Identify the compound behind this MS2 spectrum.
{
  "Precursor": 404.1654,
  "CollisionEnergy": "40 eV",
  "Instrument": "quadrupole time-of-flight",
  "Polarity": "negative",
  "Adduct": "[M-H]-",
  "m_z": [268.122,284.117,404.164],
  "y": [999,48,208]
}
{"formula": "C20H27N3O4S", "groups": "amide, sulfonamide, benzene ring, pyridine", "smiles": "CCN(CC)S(=O)(=O)c1ccc2nc(O)cc(C(=O)N3CCCCCC3)c2c1", "name": "4-(azepane-1-carbonyl)-N,N-diethyl-2-hydroxyquinoline-6-sulfonamide"}
